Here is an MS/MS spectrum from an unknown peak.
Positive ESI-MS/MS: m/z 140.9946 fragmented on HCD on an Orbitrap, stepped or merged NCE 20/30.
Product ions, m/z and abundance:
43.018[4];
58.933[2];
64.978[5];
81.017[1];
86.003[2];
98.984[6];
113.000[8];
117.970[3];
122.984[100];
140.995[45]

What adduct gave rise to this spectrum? [M+H]+
From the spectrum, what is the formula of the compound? C2H5O5P
State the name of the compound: Phosphonoacetic acid
In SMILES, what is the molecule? O=C(O)CP(=O)(O)O
